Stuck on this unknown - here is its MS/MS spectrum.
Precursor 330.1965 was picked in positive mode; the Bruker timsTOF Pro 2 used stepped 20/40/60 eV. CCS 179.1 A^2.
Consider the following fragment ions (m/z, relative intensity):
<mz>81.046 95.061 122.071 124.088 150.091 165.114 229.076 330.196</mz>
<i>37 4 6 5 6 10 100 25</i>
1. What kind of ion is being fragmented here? [M+H]+
2. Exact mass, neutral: 329.1885
3. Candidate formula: C14H27N5O2S
4. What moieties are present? tertiary amine; sulfonamide; piperazine; pyrazole
5. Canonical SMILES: CCCN(CCC)S(=O)(=O)N1CCN(Cc2ccn[nH]2)CC1
